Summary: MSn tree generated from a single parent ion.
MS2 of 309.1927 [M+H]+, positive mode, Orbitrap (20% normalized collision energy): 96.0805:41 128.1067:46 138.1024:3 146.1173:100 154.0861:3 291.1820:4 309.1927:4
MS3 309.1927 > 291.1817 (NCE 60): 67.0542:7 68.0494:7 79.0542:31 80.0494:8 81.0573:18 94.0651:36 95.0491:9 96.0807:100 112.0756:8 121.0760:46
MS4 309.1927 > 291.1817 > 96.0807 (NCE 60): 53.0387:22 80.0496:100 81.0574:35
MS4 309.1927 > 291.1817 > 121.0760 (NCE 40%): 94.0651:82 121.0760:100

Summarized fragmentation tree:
C15H25N4O3+ -(H2O)-> C15H23N4O2+ -(C9H13N3O2)-> C6H10N+
C15H25N4O3+ -(H2O)-> C15H23N4O2+ -(C8H14N2O2)-> C7H9N2+
Q: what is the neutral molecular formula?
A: C15H24N4O3
Q: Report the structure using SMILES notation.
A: COCC1(O)CCN(C(=O)NC2CCc3[nH]ncc3C2)CC1
